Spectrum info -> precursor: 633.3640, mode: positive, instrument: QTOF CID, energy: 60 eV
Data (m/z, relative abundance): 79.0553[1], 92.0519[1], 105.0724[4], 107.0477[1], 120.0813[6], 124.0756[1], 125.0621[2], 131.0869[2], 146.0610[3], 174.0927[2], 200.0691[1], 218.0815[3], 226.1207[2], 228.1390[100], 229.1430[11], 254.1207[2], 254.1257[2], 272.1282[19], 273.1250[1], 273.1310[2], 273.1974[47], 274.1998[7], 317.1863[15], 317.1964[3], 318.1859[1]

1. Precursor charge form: [2M+H]+
2. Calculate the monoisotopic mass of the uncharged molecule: 316.1787
3. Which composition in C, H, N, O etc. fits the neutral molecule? C18H24N2O3
4. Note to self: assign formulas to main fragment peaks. 317.1863 C18H25N2O3+, 273.1974 C17H25N2O+, 272.1282 C16H18NO3+, 228.1390 C15H18NO+, 120.0813 C8H10N+
5. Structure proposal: CN(C)CCc1ccc(NC(=O)C2(C(=O)O)CC=CCC2)cc1
